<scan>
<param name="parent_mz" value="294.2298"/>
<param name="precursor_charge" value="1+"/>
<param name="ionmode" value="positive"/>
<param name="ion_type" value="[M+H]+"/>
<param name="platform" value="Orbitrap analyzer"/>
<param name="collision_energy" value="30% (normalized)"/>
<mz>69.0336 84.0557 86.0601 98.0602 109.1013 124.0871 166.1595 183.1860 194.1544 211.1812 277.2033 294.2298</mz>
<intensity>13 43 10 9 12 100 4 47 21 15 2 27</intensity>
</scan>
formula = C15H27N5O
smiles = CC(C)(C(=O)NCC1CCC(CN)CC1)n1ccc(N)n1
